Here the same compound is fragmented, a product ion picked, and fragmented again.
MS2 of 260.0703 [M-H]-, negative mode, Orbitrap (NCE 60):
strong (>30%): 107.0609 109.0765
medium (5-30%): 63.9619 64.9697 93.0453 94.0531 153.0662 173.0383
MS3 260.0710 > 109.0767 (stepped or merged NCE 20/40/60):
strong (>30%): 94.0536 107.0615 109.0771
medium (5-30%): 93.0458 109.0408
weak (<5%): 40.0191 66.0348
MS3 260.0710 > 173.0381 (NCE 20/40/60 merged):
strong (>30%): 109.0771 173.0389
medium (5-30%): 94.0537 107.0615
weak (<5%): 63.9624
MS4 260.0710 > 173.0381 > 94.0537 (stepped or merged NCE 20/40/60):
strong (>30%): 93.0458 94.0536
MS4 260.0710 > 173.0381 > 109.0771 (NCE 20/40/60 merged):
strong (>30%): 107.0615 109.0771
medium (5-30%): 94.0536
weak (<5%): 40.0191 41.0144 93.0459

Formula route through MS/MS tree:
C9H14N3O4S- -(C3H5NO4S)-> C6H9N2-
C9H14N3O4S- -(C3H5NO2)-> C6H9N2O2S- -(CH3O2S)-> C5H6N2-
C9H14N3O4S- -(C3H5NO2)-> C6H9N2O2S- -(O2S)-> C6H9N2-
- So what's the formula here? C9H15N3O4S
- SMILES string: Cc1nn(C)c(C)c1S(=O)(=O)N(C)CC(=O)O
